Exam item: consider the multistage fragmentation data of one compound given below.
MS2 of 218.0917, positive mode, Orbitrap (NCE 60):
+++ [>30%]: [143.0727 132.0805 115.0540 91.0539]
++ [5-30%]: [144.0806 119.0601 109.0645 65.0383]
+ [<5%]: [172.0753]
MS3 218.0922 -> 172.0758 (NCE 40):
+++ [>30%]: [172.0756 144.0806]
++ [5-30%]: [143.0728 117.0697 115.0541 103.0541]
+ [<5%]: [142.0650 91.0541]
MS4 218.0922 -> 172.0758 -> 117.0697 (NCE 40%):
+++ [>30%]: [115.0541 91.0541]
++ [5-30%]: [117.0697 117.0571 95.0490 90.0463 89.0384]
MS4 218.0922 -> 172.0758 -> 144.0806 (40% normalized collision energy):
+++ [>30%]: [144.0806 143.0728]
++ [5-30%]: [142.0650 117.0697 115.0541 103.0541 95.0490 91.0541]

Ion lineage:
C11H12N3O2+ -(H2N2O)-> C11H10NO+ -(C2HNO)-> C9H9+
C11H12N3O2+ -(H2N2O)-> C11H10NO+ -(CO)-> C10H10N+
Adduct	[M+H]+
Formula	C11H11N3O2
Smiles	Cc1ccc(-n2nnc(C(=O)O)c2C)cc1
